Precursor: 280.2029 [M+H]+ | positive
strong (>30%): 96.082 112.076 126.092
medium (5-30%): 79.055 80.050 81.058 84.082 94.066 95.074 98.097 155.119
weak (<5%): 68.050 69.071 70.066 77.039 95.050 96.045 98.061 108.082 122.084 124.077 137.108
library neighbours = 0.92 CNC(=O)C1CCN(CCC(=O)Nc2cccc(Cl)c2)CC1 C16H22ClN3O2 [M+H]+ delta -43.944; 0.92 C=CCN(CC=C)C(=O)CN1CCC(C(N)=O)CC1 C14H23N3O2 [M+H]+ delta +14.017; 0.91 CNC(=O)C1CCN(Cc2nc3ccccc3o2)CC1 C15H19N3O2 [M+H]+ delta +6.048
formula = C15H25N3O2
diagnostic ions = 84.082 = tetrahydropyridinium (piperidine type)
smiles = C=CCN(CC=C)C(=O)CN1CCC(C(=O)NC)CC1
name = 1-{[bis(prop-2-en-1-yl)carbamoyl]methyl}-N-methylpiperidine-4-carboxamide
instrument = Bruker timsTOF Pro 2
collision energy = 60 eV
ccs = 168.9
